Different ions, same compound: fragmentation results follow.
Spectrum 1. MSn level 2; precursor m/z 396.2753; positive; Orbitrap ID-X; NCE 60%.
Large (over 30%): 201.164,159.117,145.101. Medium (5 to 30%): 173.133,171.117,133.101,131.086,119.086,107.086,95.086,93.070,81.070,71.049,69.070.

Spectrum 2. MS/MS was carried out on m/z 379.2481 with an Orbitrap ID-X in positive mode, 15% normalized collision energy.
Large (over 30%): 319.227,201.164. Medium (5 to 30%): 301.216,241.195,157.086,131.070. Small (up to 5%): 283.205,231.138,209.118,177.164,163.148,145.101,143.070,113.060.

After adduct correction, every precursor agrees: 378.2415 from 396.2753 as [M+NH4]+, 378.2408 from 379.2481 as [M+H]+.
FORMULA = C22H34O5
FRAGMENTS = from the [M+NH4]+ precursor, 201.164 C15H21+, 171.117 C13H15+, 159.117 C12H15+, 145.101 C11H13+, 69.070 C5H9+
NP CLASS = Terpenoids; Diterpenoids
SMILES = CC(=O)OCC1=CCC2C(C)(C)CCCC2(C)C12CCC(C)(CC(=O)O)O2
NAME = 17-Acetoxygrindelic acid
REPORTED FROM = Grindelia hirsutula, Grindelia camporum, Grindelia stricta and 3 more
